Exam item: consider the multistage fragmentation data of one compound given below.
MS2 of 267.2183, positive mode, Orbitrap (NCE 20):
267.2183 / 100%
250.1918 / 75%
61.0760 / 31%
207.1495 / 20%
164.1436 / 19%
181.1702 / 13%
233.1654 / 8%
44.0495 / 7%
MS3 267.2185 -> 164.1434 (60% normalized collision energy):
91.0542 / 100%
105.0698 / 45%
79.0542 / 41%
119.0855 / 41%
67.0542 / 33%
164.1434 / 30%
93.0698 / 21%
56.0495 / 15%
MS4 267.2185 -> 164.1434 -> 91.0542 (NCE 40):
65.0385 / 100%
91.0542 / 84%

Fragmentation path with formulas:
C14H27N4O+ -(C3H9N3O)-> C11H18N+
1. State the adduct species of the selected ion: [M+H]+
2. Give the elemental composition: C14H26N4O
3. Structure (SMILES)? NCCNC(=O)NCC1(N)C2CC3CC(C2)CC1C3
